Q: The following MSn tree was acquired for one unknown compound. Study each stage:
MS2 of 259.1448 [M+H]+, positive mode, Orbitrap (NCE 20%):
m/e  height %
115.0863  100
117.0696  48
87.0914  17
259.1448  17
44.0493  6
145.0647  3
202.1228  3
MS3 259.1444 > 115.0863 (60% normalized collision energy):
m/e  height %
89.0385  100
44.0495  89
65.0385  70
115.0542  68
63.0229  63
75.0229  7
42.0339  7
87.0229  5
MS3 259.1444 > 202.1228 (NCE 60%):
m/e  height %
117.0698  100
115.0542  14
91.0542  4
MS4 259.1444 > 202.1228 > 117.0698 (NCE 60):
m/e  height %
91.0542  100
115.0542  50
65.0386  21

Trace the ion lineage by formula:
C15H19N2O2+ -(C10H8O)-> C5H11N2O+
C15H19N2O2+ -(C2H3NO)-> C13H16NO+ -(C4H7NO)-> C9H9+
FORMULA: C15H18N2O2
SMILES: O=C1CN(C(=O)C2Cc3ccccc3C2)CCCN1
